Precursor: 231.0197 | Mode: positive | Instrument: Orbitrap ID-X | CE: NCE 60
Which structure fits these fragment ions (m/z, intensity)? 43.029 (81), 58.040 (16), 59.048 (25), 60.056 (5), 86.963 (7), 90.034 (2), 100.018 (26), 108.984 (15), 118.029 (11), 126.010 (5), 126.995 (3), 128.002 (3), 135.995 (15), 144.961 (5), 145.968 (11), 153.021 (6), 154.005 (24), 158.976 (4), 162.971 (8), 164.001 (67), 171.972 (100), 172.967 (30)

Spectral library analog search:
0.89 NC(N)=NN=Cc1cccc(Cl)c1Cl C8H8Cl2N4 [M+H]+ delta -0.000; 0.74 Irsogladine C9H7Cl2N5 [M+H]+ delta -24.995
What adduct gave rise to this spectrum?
[M+H]+
So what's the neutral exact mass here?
230.0126
What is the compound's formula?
C8H8Cl2N4
Give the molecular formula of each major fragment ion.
171.972 C7H4Cl2N+, 100.018 C7H2N+, 59.048 CH5N3+, 58.040 CH4N3+, 43.029 CH3N2+
Record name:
guanabenz
Structure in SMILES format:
N(=Cc1c(Cl)cccc1Cl)N=C(N)N
